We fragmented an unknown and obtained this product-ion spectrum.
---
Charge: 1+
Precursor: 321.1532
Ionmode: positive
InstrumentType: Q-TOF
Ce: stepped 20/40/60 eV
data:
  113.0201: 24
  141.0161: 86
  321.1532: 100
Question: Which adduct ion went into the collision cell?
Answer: [M+H]+
Question: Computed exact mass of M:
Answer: 320.1449
Question: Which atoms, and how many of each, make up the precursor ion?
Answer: C16H19F2N4O+
Question: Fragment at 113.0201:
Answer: C6H3F2+
Question: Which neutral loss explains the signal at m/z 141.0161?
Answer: C9H16N4
Question: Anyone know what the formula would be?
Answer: C16H18F2N4O
Question: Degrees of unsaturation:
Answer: 9
Question: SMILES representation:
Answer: CCn1cnnc1C1CCN(C(=O)c2cc(F)ccc2F)CC1
Question: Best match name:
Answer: 1-(2,5-difluorobenzoyl)-4-(4-ethyl-4H-1,2,4-triazol-3-yl)piperidine
